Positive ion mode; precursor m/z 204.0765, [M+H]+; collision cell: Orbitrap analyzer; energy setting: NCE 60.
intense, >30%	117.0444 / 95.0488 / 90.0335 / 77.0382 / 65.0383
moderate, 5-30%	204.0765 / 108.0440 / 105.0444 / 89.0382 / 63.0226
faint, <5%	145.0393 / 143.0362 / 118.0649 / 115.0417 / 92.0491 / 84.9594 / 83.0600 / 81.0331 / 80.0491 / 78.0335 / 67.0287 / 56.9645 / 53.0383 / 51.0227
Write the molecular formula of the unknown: C10H9N3O2
Proposed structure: Cc1nc(C(=O)O)nn1-c1ccccc1
